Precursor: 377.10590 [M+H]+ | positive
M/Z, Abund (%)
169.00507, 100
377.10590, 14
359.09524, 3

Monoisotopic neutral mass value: 376.0990. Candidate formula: C19H18ClFN2O3. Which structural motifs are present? amide; lactam; methoxy; benzene ring; aryl fluoride; aryl chloride. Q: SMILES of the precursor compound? COc1ccc(Cl)cc1C(=O)NCC1CC(=O)N(c2ccc(F)cc2)C1. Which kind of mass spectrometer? Orbitrap ID-X. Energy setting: NCE 20%.
